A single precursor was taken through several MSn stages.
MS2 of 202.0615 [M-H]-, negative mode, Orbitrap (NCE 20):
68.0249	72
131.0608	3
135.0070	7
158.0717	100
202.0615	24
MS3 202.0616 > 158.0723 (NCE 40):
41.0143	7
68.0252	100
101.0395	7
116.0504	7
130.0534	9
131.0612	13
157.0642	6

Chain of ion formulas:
C10H8N3O2- -(CO2)-> C9H8N3-
1. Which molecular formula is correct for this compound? C10H9N3O2
2. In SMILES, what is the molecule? O=C(O)c1cccc(Cn2cncn2)c1
